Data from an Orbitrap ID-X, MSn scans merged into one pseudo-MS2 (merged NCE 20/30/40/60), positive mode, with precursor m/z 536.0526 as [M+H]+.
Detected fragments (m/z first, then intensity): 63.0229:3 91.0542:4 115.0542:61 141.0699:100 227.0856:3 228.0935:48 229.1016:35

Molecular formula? C27H22BrNO4S
What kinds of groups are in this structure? amide; methoxy; sulfonamide; benzene ring; aryl bromide
What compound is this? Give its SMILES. COc1ccc(Br)cc1S(=O)(=O)NC(=O)C=Cc1ccccc1Cc1ccc2ccccc2c1
